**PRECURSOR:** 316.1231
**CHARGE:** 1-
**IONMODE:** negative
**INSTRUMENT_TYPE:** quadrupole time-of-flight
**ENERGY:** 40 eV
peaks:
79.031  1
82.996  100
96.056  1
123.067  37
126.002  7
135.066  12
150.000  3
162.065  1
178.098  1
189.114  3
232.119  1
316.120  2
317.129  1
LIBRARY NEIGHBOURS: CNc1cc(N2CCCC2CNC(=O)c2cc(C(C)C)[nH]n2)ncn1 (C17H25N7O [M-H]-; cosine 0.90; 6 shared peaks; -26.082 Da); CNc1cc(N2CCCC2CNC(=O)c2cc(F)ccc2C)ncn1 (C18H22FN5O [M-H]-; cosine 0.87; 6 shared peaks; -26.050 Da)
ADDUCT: [M-H]-
FORMULA: C15H19N5OS
PRECURSOR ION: C15H18N5OS-
FRAGMENTS: 135.066 C6H7N4-; 126.002 C5H4NOS-; 123.067 C5H7N4-; 82.996 C4H3S-
SMILES: CNc1cc(N2CCCC2CNC(=O)c2ccsc2)ncn1
